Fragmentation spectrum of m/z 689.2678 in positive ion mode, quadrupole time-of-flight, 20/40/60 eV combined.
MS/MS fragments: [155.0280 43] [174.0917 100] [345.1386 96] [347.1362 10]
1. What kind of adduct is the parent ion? [2M+H]+
2. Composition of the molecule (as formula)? C17H20N4O2S
3. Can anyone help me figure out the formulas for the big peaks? 174.0917 C11H12NO+; 155.0280 C6H7N2OS+
4. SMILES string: CNc1snc(C)c1C(=O)NCc1ccc(N2CCCC2=O)cc1
